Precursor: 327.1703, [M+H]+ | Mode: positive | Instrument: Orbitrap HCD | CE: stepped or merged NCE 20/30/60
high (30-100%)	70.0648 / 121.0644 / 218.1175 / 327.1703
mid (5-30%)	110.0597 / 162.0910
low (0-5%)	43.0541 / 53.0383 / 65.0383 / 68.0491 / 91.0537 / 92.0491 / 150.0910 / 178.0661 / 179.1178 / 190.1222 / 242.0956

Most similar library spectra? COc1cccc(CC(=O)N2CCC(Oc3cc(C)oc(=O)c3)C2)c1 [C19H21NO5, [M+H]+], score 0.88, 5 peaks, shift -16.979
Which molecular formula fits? C19H22N2O3
Which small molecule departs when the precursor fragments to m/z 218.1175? C6H7NO
Key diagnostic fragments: 121.0644 = methoxybenzyl, 70.0648 = pyrrolinium (proline/pyrrolidine immonium)
Output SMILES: c1cc(CC(=O)N2CCC(Oc3ccc(C)cn3)C2)ccc1OC
